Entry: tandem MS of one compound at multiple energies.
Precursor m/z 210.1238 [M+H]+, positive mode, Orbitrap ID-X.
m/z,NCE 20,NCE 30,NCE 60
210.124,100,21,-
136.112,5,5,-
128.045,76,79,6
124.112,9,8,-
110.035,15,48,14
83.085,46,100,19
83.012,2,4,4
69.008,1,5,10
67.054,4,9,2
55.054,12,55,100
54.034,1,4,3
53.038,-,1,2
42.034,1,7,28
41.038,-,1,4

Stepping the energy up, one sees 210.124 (C10H16N3O2+) lose its lead to 55.054 (C4H7+).
Q: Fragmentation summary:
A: 128.045 C4H6N3O2+; 110.035 C4H4N3O+; 83.085 C6H11+; 55.054 C4H7+
Q: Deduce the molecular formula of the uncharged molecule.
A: C10H15N3O2
Q: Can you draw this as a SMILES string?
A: Cc1c(C(=O)O)nnn1CC1CCCC1
